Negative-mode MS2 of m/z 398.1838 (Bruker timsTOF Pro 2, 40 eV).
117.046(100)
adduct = [M+HCOO]-
formula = C19H23N5O2
smiles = Cn1nccc1C1OCCCC1C(=O)NCCn1cnc2ccccc21
